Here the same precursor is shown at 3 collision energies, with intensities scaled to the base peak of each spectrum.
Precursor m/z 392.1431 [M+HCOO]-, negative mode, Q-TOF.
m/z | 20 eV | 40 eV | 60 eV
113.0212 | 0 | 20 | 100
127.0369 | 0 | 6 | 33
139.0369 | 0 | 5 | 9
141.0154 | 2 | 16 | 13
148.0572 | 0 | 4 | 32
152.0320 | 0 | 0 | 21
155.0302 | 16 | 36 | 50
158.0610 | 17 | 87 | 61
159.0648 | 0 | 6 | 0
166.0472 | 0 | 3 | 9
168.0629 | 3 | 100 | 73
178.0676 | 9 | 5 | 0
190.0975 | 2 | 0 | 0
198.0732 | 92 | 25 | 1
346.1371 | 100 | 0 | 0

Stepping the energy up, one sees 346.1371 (C18H18F2N3O2-) lose its lead to 113.0212 (C6H3F2-).
MS2 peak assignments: 346.1371 C18H18F2N3O2-, 198.0732 C10H10F2NO-, 168.0629 C9H8F2N-, 158.0610 C10H8NO-, 152.0320 C8H4F2N-, 148.0572 C9H7FN-, 141.0154 C7H3F2O-, 127.0369 C7H5F2-
Proposed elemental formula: C18H19F2N3O2
Q: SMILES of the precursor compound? c1cc(C2CN(C(=O)NCc3ccc(C)nc3)CCO2)cc(F)c1F
